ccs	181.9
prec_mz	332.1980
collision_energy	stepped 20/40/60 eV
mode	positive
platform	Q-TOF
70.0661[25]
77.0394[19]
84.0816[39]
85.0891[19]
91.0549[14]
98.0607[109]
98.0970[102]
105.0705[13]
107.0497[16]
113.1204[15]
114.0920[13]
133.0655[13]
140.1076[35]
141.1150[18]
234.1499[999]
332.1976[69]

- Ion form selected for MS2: [M+H]+
- Determine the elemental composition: C18H25N3O3
- Predicted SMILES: C1(C)(C)CN(Cc2nnc(CC)o2)CC(COc2ccccc2)O1
